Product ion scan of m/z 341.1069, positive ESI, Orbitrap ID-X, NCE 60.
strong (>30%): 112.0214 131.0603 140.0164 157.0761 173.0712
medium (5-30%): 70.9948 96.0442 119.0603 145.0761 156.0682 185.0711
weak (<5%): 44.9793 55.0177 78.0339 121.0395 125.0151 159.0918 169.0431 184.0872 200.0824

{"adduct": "[M+H]+", "formula": "C17H16N4O2S", "smiles": "Cc1nc(C)c(C(=O)N2CCc3nc4ccccn4c(=O)c3C2)s1"}
